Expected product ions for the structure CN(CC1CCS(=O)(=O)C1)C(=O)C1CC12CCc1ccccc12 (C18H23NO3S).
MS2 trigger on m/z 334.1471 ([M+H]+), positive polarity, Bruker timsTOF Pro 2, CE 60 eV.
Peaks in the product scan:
128.0621:100 153.0696:34 152.0625:29 127.0546:23 115.0541:22 143.0850:18 141.0706:6 151.0536:4 91.0551:3
CCS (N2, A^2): 183.4
